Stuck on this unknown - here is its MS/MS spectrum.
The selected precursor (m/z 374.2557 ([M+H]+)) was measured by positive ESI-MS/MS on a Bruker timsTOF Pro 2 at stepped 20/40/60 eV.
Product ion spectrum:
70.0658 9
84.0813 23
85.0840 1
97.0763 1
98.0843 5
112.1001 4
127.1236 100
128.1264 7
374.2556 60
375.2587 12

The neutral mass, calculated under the [M+H]+ assumption, is 374.2557 - 1.0073 = 373.2484 Da.
For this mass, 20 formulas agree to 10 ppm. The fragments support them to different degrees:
C20H31N5O2 +1.7 ppm, 88%
C15H32ClN9 +4.0 ppm, 88%
C25H31N3 -9.0 ppm, 88%
Both C20H31N5O2 and C25H31N3 account for the product ions equally. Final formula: C20H31N5O2 (+1.7 ppm, RDBE 8).
Fragment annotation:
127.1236 C7H15N2+, loss of C13H17N3O2
112.1001 C6H12N2+, loss of C14H20N3O2
98.0843 C5H10N2+, loss of C15H22N3O2
84.0813 C5H10N+, loss of C15H22N4O2; tetrahydropyridinium (piperidine type)
70.0658 C4H8N+, loss of C16H24N4O2
Fragments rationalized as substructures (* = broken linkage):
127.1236 *C(C)N1CCN(C)CC1
98.0843 *N1CCN(C)CC1
The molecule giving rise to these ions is CC(C(=O)N1CCC(CNC(=O)c2ccccn2)CC1)N1CCN(C)CC1 (C20H31N5O2).
